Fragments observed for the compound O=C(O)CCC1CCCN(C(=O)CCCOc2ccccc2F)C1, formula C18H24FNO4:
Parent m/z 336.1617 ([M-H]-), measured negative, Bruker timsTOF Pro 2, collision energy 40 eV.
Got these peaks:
'224.129','9' C12H18NO3-
'156.103','22' C8H14NO2-
'111.025','100' C6H4FO-
'91.019','2' C6H3O-
Collision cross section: 259.0
